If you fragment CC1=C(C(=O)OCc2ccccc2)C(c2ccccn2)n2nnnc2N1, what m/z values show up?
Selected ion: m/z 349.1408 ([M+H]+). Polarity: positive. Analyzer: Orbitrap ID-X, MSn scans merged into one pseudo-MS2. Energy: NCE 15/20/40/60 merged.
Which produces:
91.0539 (999), 241.0827 (528), 143.0602 (509), 171.0550 (385), 116.0493 (273), 89.0384 (237), 213.0769 (222), 65.0384 (176), 185.0706 (143), 214.0973 (143), 142.0524 (105), 349.1400 (98)
